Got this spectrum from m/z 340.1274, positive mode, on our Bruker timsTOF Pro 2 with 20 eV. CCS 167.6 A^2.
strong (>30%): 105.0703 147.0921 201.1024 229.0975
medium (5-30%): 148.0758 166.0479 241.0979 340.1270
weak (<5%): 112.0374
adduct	[M+H]+
neutral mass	339.1195
candidate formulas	C16H16F3N3O2 (+2.0 ppm), C14H27ClNO2PS (+3.7 ppm), C8H21ClF3N7S (-5.5 ppm), C21H16F3N (-9.9 ppm); 64 CHNOPSFCl formulas within 10 ppm
formula	C16H16F3N3O2
smiles	Cc1ccc(Cc2noc(C3CC(=O)N(CC(F)(F)F)C3)n2)cc1
